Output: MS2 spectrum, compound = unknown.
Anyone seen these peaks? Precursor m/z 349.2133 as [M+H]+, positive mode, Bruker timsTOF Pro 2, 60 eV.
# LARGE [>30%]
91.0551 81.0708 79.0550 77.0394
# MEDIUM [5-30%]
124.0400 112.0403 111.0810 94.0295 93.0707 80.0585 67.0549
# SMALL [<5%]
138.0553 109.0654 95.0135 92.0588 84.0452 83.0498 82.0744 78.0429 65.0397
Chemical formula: C19H28N2O4
Which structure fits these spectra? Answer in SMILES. O=C(NC1CC12CCOCC2)C1CC1C(=O)NC1CC12CCOCC2
